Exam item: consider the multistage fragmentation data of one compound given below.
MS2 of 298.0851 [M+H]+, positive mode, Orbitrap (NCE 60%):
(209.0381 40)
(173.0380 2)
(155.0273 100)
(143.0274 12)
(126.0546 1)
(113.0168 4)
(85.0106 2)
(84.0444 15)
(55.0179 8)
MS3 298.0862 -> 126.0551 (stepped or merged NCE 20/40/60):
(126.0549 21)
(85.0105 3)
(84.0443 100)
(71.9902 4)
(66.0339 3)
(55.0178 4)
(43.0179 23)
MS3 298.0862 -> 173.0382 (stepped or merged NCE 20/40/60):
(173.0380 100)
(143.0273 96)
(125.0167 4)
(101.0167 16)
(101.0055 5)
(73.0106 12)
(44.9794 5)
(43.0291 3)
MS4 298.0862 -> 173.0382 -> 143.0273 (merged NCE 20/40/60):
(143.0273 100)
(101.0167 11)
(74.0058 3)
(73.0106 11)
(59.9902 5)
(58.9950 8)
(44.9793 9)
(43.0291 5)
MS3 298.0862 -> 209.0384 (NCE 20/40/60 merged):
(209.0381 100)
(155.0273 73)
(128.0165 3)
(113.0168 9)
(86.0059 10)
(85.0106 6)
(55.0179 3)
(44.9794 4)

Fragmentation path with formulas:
C12H16N3O4S+ -(C6H8N2O2S)-> C6H8NO2+
C12H16N3O4S+ -(C6H7NO2)-> C6H9N2O2S+ -(CH2O)-> C5H7N2OS+
C12H16N3O4S+ -(C3H7NO2)-> C9H9N2O2S+
1. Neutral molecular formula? C12H15N3O4S
2. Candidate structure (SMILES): CC(=O)N1CC(C(=O)Nc2ncc(C3(O)COC3)s2)C1
